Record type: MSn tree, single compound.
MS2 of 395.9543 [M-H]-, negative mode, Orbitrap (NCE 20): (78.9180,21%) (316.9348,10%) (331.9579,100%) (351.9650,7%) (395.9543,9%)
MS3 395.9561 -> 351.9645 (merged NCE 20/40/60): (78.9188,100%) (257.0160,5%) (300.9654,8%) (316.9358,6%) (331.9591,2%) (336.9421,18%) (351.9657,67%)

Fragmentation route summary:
C15H9BrClFN3O2- -(CO2)-> C14H9BrClFN3-
FORMULA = C15H10BrClFN3O2
SMILES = Cn1cnc2c(F)c(Nc3ccc(Br)cc3Cl)c(C(=O)O)cc21
